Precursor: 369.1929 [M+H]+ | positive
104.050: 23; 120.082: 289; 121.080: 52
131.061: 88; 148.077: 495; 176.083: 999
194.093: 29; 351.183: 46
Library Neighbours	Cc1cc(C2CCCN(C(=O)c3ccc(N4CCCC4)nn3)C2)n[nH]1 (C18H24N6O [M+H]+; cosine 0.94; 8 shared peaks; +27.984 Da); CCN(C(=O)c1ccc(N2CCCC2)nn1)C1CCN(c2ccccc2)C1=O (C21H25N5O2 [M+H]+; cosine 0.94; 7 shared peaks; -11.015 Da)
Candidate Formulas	C13H24N10OS (+0.3 ppm), C20H24N4O3 (+2.1 ppm), C20H32O2S2 (+3.4 ppm), C17H34ClO4P (-7.3 ppm), C17H26ClFN6 (-9.6 ppm); 59 CHNOPSFCl formulas within 10 ppm
Formula	C20H24N4O3
Precursor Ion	C20H25N4O3+
Smiles	c1(NC(=O)c2ccc(N3CCCC3)nn2)cccc(OCC2CCCO2)c1
Name	N-{3-[(oxolan-2-yl)methoxy]phenyl}-6-(pyrrolidin-1-yl)pyridazine-3-carboxamide
Instrument	Bruker timsTOF Pro 2
Collision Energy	40 eV
Ccs	204.7
